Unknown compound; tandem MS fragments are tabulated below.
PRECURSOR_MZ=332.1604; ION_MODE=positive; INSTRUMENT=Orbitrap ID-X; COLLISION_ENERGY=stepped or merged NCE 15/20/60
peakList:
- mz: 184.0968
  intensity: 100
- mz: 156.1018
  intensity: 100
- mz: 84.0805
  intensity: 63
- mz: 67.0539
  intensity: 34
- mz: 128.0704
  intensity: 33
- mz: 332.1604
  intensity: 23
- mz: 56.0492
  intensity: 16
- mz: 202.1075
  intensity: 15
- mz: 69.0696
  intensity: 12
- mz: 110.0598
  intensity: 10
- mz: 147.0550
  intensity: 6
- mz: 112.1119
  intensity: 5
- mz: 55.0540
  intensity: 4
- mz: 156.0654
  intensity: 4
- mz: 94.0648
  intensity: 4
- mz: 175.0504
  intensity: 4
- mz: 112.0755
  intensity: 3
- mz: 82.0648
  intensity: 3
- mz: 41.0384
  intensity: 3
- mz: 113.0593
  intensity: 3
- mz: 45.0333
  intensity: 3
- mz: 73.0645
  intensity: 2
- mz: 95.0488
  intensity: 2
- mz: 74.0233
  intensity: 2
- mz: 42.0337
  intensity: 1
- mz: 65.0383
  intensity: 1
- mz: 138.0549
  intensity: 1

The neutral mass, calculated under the [M+H]+ assumption, is 332.1604 - 1.0073 = 331.1531 Da.
Tolerance 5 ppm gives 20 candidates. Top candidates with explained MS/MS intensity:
C17H21N3O4 -0.2 ppm, 100%
C10H21N9O2S -2.3 ppm, 99%
C10H18FN9O3 +4.4 ppm, 99%
Scoring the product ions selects C17H21N3O4 (mass error -0.2 ppm, RDBE 9).
My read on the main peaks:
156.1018 C8H14NO2+, loss of C9H8N2O2
147.0550 C8H7N2O+, loss of C9H15NO3
128.0704 C6H10NO2+, loss of C11H12N2O2
112.1119 C7H14N+, loss of C10H8N2O4
110.0598 C6H8NO+, loss of C11H14N2O3
84.0805 C5H10N+, loss of C12H12N2O4; tetrahydropyridinium (piperidine type)
69.0696 C5H9+, loss of C12H13N3O4
67.0539 C5H7+, loss of C12H15N3O4
56.0492 C3H6N+, loss of C14H16N2O4
Interpreted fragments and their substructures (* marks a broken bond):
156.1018 *N1CCC(C(=O)OCC)CC1
147.0550 *c1ccc(-c2noc(*)n2)cc1
128.0704 *OC(=O)C1CCN(*)CC1
110.0598 *C(=O)C1CCN(*)CC1
The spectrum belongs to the C17H21N3O4 compound CCOC(=O)C1CCN(c2nc(-c3ccc(OC)cc3)no2)CC1.
